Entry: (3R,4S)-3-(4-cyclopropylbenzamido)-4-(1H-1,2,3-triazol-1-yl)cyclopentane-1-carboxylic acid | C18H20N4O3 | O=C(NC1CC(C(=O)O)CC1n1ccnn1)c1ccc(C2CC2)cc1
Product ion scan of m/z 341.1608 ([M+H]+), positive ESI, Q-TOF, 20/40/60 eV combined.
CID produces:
145.0659 999
115.0551 339
91.0551 156
117.0706 87
341.1612 87
313.1558 54
179.0934 39
